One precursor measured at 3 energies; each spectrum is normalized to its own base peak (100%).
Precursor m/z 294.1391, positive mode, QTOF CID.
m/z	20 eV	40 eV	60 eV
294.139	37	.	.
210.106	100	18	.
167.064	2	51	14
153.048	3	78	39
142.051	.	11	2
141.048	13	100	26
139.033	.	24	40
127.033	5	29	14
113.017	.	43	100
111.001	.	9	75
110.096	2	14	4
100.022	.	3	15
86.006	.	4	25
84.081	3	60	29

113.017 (C4H5N2S+) becomes the base peak at high energy, while 210.106 (C10H16N3S+) holds that role at low energy.
- Precursor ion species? [M+H]+
- Annotated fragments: 210.106 C10H16N3S+, 167.064 C8H11N2S+, 153.048 C7H9N2S+, 141.048 C6H9N2S+, 139.033 C6H7N2S+, 127.033 C5H7N2S+, 113.017 C4H5N2S+, 111.001 C4H3N2S+
- What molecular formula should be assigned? C13H19N5OS
- Connectivity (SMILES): Cc1nc(C(C)N2CCCN(c3nccs3)CC2)no1
